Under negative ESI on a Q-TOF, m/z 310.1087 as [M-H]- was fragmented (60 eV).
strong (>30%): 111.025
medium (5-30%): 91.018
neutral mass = 311.1169
candidate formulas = C12H23Cl2N3O2 (-2.4 ppm), C15H18FNO5 (-3.0 ppm), C8H19Cl2N9 (+6.2 ppm), C9H16F3N7S (+6.4 ppm), C9H22N5O3PS (-6.8 ppm); 43 CHNOPSFCl formulas within 10 ppm
formula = C15H18FNO5
smiles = CCC(Oc1ccccc1F)C(=O)N1CCOCC1C(=O)O
